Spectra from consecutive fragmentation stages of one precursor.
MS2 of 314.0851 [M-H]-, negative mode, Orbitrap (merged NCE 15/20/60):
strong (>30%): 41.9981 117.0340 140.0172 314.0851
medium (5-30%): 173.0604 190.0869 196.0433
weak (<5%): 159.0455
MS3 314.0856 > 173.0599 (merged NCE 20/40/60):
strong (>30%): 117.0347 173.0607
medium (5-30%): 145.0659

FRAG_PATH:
C17H16NO3S- -(C6H7NOS)-> C11H9O2-
- What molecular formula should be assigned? C17H17NO3S
- Structure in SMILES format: O=C(Cc1cccs1)NCCC(O)c1cc2ccccc2o1
